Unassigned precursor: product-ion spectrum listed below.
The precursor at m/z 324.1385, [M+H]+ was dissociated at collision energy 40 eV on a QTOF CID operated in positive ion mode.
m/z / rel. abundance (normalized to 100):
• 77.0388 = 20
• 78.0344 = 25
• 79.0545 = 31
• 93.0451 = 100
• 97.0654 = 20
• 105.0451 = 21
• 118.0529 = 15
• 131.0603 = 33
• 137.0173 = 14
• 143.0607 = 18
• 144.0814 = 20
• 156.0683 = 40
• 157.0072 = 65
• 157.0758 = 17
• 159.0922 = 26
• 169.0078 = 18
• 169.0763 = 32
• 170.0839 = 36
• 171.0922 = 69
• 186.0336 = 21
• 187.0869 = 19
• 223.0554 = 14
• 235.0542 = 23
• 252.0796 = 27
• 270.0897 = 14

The [M+H]+ assignment implies a neutral mass of 324.1385 - 1.0073 = 323.1312 Da.
Of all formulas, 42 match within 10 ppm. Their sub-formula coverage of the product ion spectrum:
C13H15F2N7O +1.9 ppm, 94%
C15H21N3O3S +2.7 ppm, 97%
C9H22N7O2PS +5.9 ppm, 93%
Under C15H21N3O3S, m/z 137.0173 reads as C6H5N2S+; under C13H15F2N7O it has no valid formula.
Chosen: C15H21N3O3S. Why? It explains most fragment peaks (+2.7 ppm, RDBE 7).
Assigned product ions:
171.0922 C11H11N2+, loss of C4H11NO3S
169.0763 C11H9N2+, loss of C4H13NO3S
157.0072 C5H5N2O2S+, loss of C10H17NO
93.0451 C5H5N2+, loss of C10H17NO3S
79.0545 C6H7+, loss of C9H15N3O3S
Observed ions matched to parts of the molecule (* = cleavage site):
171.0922 *CC12CC1CN(c1ncccc1*)C2
169.0763 *CC12CC1CN(c1ncccc1*)C2
157.0072 *NS(=O)(=O)c1cccnc1*
Structure: O=S(=O)(NCC1CC1)c1cccnc1N1CC2CC2(CO)C1 (C15H21N3O3S).
